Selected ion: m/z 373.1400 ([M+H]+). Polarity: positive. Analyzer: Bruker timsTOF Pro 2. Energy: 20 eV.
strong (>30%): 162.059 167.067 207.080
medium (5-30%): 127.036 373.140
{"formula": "C17H22F2N2O3S", "smiles": "CN(CC(=O)NC1(c2c(F)cccc2F)CCC1)C1CCS(=O)(=O)C1"}
